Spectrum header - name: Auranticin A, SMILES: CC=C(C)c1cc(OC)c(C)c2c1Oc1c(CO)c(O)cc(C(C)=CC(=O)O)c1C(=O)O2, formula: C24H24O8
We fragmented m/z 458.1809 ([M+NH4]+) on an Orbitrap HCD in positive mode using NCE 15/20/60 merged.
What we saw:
159.0438 8 [C10H7O2+]; 161.0594 8 [C10H9O2+]; 189.0547 9 [C11H9O3+]; 233.0449 11 [C12H9O5+]; 275.1065 7 [C19H15O2+]; 303.1021 15 [C20H15O3+]; 331.0965 8 [C21H15O4+]; 361.1440 24 [C23H21O4+]; 377.1389 12 [C23H21O5+]; 405.1341 94 [C24H21O6+]; 423.1447 100 [C24H23O7+]; 441.1560 6 [C24H25O8+]
